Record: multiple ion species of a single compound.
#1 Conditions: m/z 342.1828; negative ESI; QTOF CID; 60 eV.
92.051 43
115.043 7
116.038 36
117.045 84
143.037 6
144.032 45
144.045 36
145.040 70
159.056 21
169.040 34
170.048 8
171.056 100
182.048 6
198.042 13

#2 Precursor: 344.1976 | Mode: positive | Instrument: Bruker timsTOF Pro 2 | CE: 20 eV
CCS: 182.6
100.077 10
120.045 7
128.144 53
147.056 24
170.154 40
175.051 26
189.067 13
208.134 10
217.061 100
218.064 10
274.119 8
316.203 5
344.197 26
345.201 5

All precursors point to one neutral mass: 343.1901 from 342.1828 as [M-H]-, 343.1903 from 344.1976 as [M+H]+.
Neutral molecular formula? C19H25N3O3
Formula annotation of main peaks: from the [M-H]- precursor, 171.056 C10H7N2O-, 145.040 C8H5N2O-, 144.032 C8H4N2O-, 117.045 C7H5N2-, 92.051 C6H6N-
2D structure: CCC(CC)N(C(=O)CC1NC(=O)c2ccccc2NC1=O)C1CC1
